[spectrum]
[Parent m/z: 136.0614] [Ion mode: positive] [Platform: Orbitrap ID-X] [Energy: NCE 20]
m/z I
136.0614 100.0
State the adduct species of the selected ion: [M+H]+
Theoretical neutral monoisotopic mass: 135.0545
Candidate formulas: C5H5N5 (-2.8 ppm)
Molecular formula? C5H5N5
Rings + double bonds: 6
Compound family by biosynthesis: Alkaloids / Pseudoalkaloids
Structure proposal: c1nc2ncnc(N)c2[nH]1
Identity: adenine
